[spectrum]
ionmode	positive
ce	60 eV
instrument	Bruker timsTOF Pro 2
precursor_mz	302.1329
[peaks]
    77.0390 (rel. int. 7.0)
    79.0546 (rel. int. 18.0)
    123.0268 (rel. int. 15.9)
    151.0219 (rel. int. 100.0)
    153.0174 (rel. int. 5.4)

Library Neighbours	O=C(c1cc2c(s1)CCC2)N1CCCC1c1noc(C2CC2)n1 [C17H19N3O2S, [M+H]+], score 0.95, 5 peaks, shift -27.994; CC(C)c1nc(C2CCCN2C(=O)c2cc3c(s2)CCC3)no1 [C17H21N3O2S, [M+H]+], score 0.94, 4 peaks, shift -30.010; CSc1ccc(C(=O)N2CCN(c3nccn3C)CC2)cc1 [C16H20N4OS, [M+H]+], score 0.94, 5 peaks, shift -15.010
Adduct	[M+H]+
Neutral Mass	301.1249
Formula	C16H19N3OS
Smiles	O=C(c1cc2c(s1)CCC2)N1CCCC(n2ccnc2)C1
